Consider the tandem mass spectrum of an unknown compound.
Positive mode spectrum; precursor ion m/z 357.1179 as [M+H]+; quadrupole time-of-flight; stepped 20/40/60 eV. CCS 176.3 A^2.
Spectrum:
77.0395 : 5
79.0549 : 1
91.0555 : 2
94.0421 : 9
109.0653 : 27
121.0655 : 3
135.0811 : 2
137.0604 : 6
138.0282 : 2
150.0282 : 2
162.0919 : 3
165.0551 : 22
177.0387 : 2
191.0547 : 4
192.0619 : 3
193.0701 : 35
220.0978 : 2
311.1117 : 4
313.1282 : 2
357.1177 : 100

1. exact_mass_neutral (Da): 356.1096
2. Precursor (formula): C15H16F3N4O3+
3. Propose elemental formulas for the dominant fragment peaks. 193.0701 C6H8F3N4+; 165.0551 C9H9O3+; 109.0653 C7H9O+
4. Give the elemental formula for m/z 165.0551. C9H9O3+
5. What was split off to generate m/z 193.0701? C9H8O3
6. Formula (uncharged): C15H15F3N4O3
7. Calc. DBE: 9
8. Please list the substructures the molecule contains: carboxylic acid, methoxy, tertiary amine, benzene ring, trifluoromethyl
9. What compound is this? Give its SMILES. COc1cccc(C(C(=O)O)N2CCn3c(nnc3C(F)(F)F)C2)c1
